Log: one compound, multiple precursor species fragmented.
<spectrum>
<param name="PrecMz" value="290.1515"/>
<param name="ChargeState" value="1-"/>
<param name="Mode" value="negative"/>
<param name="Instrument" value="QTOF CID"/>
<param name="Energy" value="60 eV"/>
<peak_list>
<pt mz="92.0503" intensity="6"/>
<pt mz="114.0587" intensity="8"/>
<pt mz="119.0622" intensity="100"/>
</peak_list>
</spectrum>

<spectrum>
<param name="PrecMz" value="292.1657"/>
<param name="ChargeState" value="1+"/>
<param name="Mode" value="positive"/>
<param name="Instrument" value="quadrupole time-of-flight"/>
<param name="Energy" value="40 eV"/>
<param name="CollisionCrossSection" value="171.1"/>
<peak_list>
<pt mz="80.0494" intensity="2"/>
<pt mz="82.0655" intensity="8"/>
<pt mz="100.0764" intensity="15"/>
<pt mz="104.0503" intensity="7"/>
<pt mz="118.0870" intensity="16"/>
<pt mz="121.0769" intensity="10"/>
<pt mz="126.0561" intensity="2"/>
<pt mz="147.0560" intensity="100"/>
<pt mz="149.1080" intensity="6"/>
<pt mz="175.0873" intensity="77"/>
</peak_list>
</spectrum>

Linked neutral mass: 291.1588 from 290.1515 as [M-H]-; 291.1584 from 292.1657 as [M+H]+
Molecular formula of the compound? C15H21N3O3. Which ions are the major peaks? from the [M-H]- precursor, 119.0622 C7H7N2-, 92.0503 C6H6N-. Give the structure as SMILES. O=C(Nc1ccc(C2CCC2)cn1)N1CC(O)CC1CO. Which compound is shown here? (2S,4S)-N-(5-cyclobutylpyridin-2-yl)-4-hydroxy-2-(hydroxymethyl)pyrrolidine-1-carboxamide.
